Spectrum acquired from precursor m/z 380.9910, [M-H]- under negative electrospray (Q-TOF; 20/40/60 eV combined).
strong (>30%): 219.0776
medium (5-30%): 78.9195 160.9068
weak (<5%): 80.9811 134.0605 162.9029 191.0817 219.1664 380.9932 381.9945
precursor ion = C15H14BrN2O3S-
formula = C15H15BrN2O3S
groups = amide; methoxy; benzene ring; thiophene; aryl bromide
smiles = COc1cccc(CNC(=O)CNC(=O)c2ccc(Br)s2)c1
name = 2-[(5-bromothiophen-2-yl)formamido]-N-[(3-methoxyphenyl)methyl]acetamide
